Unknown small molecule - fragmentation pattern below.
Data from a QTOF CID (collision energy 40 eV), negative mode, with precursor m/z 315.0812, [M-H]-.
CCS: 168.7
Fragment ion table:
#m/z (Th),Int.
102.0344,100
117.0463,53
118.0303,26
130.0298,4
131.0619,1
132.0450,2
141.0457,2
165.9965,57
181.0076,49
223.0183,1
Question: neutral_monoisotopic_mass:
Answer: 316.0882
Question: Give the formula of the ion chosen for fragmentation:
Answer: C16H15N2O3S-
Question: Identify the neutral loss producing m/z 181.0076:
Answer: C9H10O
Question: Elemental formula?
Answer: C16H16N2O3S
Question: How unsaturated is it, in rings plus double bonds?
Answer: 10
Question: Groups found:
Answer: alcohol, nitrile, sulfonamide, benzene ring
Question: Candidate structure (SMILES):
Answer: O=S(=O)(NC(CO)Cc1ccccc1)c1cccc(C#N)c1
